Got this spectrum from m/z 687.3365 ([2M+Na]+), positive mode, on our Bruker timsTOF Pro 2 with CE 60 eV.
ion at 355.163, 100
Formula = C18H24N2O4
Fragments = 355.163 C18H24N2NaO4+
